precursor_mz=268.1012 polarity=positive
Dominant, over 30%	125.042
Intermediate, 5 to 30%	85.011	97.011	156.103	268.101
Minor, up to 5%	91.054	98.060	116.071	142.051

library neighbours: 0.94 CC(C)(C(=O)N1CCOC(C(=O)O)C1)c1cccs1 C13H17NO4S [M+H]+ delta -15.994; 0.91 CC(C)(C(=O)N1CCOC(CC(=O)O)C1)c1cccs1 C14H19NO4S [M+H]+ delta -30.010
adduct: [M+H]+
candidate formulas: C13H17NO3S (+3.8 ppm), C12H20Cl2FN (-6.6 ppm), C14H10FN5 (+7.1 ppm); 18 CHNOPSFCl formulas within 10 ppm
formula: C13H17NO3S
precursor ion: C13H18NO3S+
smiles: C(=O)(N1CCC(C(=O)O)C1)C(C)(C)c1cccs1
name: 1-[2-methyl-2-(thiophen-2-yl)propanoyl]pyrrolidine-3-carboxylic acid
instrument: Bruker timsTOF Pro 2
collision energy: stepped 20/40/60 eV
ccs: 156.2
